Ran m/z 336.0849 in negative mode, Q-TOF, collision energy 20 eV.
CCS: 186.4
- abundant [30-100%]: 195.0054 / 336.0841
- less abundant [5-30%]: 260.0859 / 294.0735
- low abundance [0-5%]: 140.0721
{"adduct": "[M-H]-", "formula": "C15H19N3O2S2", "groups": "amide; thiophene; thiazole", "smiles": "C(NC(C)=O)(C(=O)Nc1nc(-c2ccc(C)s2)cs1)C(C)C"}
